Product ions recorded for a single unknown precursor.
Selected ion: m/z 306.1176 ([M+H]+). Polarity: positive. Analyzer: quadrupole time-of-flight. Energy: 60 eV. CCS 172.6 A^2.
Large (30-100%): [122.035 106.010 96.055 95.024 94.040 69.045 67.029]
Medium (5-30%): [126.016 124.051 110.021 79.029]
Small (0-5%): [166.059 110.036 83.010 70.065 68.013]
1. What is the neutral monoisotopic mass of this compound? 305.1100
2. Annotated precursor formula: C11H15F3N5O2+
3. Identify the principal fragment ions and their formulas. 126.016 C3H3F3NO+; 106.010 C3H2F2NO+; 96.055 C4H6N3+; 95.024 C4H3N2O+; 94.040 C4H4N3+; 79.029 C4H3N2+; 69.045 C3H5N2+; 67.029 C3H3N2+
4. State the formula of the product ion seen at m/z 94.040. C4H4N3+
5. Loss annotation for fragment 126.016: C8H12N4O
6. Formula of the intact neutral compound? C11H14F3N5O2
7. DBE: 6
8. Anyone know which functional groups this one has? amide; urea; pyrazole; trifluoromethyl
9. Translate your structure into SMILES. FC(F)(F)CNC(=O)Nc1cnn(CC(=O)NC2CC2)c1
